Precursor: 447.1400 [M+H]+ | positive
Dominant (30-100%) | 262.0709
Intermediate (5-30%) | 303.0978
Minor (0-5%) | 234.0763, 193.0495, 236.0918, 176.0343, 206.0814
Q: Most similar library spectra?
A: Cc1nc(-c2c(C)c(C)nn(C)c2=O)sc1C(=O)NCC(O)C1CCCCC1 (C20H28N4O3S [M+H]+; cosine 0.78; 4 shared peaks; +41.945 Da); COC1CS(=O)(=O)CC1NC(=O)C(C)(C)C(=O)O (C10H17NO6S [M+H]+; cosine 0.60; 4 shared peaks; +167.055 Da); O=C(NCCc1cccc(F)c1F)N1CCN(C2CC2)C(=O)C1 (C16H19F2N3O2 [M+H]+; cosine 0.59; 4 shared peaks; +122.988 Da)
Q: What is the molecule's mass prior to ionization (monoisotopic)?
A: 446.1325
Q: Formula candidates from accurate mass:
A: C21H22N2O9 (+0.4 ppm), C19H24F2N2O6S (+0.9 ppm), C12H22ClF3N10OS (-2.7 ppm), C25H28ClFS2 (+5.0 ppm); 147 CHNOPSFCl formulas within 5 ppm
Q: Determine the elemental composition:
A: C21H22N2O9
Q: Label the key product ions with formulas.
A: 303.0978 C15H15N2O5+; 262.0709 C13H12NO5+; 234.0763 C12H12NO4+
Q: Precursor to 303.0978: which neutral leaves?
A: C6H8O4
Q: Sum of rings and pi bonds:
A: 12
Q: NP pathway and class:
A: Shikimates and Phenylpropanoids / Coumarins
Q: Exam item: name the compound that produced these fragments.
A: trichodermamide C
Q: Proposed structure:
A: COc1ccc2cc(N(C)C(=O)C3=NOC4C(O)C=CC(O)C4(O)C3)c(=O)oc2c1OC
Q: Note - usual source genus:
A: Penicillium
Q: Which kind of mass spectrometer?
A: Orbitrap ID-X
Q: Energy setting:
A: 20% (normalized)
